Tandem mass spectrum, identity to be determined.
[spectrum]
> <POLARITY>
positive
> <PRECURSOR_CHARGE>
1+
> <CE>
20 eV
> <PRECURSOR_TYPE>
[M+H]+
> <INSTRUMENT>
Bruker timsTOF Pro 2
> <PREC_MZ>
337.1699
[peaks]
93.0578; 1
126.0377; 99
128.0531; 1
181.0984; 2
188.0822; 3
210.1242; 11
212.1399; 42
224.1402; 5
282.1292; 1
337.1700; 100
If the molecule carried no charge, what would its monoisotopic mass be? 336.1620
Exercise: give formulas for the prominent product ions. 224.1402 C11H18N3O2+; 212.1399 C10H18N3O2+; 210.1242 C10H16N3O2+; 188.0822 C10H10N3O+; 126.0377 C6H8NS+
Based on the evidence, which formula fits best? C16H24N4O2S
Proposed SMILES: CCc1ncc(CN(C)CCN2C(=O)NC3(CCCC3)C2=O)s1
